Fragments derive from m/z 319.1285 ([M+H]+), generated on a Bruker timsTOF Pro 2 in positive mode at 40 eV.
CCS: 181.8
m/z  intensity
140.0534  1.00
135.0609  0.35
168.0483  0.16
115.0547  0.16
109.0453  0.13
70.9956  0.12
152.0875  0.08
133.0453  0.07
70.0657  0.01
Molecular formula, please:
C17H19FN2OS
SMILES:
CC(C)c1nc(CC(=O)NC2CC2c2ccc(F)cc2)cs1
